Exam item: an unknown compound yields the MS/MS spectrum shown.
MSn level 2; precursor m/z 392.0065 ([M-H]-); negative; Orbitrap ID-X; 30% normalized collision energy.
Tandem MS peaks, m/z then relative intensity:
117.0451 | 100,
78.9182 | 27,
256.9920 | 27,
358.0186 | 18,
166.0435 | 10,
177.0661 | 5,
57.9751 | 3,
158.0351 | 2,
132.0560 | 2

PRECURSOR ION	C16H15BrN3O2S-
FORMULA	C16H16BrN3O2S
RDBE	10
GROUPS	amide; methoxy; aniline nitrogen; benzene ring; aryl bromide
SMILES	COc1ccc(CC(=O)NNC(=S)Nc2ccccc2)cc1Br
NAME	1-[[2-(3-bromo-4-methoxyphenyl)acetyl]amino]-3-phenylthiourea
